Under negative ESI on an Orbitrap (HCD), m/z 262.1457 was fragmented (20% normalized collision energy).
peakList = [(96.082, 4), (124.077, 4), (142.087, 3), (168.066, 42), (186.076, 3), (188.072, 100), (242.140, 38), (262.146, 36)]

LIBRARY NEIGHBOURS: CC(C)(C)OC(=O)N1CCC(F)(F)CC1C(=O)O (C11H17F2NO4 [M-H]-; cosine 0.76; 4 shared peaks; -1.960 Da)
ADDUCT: [M-H]-
CANDIDATE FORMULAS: C8H21N7OS (+0.6 ppm), C12H22FNO4 (-1.2 ppm), C15H21NO3 (+3.2 ppm), C13H23F2NS (+4.0 ppm)
FORMULA: C12H22FNO4
FRAGMENTS: 242.140 C12H20NO4-, 188.072 C8H11FNO3-, 168.066 C8H10NO3-
SMILES: CN(C(=O)OC(C)(C)C)C(CC(C)(C)F)C(=O)O
NAME: 4-fluoro-4-methyl-2-[methyl-[(2-methylpropan-2-yl)oxycarbonyl]amino]pentanoic acid
